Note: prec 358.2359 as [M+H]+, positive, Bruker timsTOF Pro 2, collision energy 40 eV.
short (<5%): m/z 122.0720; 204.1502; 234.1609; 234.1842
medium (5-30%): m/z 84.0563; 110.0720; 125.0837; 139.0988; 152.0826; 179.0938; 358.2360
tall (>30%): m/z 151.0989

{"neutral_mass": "357.2277", "precursor_ion": "C18H28N7O+", "fragments": "204.1502 C12H18N3+; 179.0938 C8H11N4O+; 152.0826 C7H10N3O+; 151.0989 C7H11N4+; 139.0988 C6H11N4+; 125.0837 C5H9N4+; 110.0720 C5H8N3+; 84.0563 C3H6N3+", "formula": "C18H27N7O", "smiles": "Cc1nnc2n1CC(C(=O)Nc1cn(C)nc1C1CCCCC1)N(C)C2"}
